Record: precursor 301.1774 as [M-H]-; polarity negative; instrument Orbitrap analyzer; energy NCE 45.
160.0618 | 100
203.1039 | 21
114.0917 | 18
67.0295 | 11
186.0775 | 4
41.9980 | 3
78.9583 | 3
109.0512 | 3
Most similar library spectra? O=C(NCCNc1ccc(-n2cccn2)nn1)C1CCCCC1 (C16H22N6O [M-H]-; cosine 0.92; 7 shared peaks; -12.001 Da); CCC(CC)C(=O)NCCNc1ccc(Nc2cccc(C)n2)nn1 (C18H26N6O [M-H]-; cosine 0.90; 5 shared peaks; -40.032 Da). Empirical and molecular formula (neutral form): C15H22N6O. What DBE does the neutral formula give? 8. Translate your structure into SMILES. CCC(CC)C(=O)NCCNc1ccc(-n2cccn2)nn1.
